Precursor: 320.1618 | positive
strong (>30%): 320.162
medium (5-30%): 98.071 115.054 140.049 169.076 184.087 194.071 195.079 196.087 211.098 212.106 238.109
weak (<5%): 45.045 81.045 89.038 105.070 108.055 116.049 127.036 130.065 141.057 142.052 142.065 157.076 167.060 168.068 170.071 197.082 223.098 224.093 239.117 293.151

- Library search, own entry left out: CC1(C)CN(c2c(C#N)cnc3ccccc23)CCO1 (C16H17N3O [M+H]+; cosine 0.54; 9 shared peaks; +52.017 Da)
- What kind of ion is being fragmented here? [M+H]+
- What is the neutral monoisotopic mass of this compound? 319.1545
- Formula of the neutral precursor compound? C17H17N7
- Number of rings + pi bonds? 13
- Predicted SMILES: Cc1cc(N)n(-c2ncnc3c2cnn3-c2cccc(C)c2C)n1
- MS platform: Orbitrap ID-X, MSn scans merged into one pseudo-MS2
- CE: merged NCE 20/40/45/60
